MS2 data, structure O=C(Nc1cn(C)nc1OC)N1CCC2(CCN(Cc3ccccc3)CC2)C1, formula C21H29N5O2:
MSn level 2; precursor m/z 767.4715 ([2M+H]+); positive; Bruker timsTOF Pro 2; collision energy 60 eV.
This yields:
m/z | rel_int | label
---: | ---: | ---:
91.055 | 7 | C7H7+
141.139 | 6 | C8H17N2+
167.119 | 4 | C9H15N2O+
231.186 | 10 | C15H23N2+
257.165 | 21 | C16H21N2O+
384.240 | 100 | C21H30N5O2+
CCS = 282.7
